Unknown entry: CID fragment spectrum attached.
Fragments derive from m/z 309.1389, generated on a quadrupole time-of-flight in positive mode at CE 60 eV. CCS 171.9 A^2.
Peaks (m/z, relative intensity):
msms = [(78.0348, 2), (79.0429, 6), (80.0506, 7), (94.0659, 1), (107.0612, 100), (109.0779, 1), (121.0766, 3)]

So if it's [M+H]+, the molecule itself is 309.1389 - 1.0073 = 308.1316 Da.
Entry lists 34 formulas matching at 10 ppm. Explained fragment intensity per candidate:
C22H16N2 +0.9 ppm, 100%
C14H17F5N2 +1.4 ppm, 100%
C14H20N4O2S +3.0 ppm, 100%
No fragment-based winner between C14H20N4O2S and C22H16N2; C14H20N4O2S is assigned (+3.0 ppm, RDBE 7).
Sub-formulas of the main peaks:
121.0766 C7H9N2+, loss of C7H12N2O2S
107.0612 C6H7N2+, loss of C8H14N2O2S
80.0506 C5H6N+, loss of C9H15N3O2S
79.0429 C5H5N+, loss of C9H16N3O2S
Fragment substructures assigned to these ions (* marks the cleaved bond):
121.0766 *N(CC)c1cccnc1
80.0506 *c1cccnc1
79.0429 *c1cccnc1
Formula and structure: C14H20N4O2S; CCN(c1cccnc1)S(=O)(=O)c1c(C)nn(CC)c1C
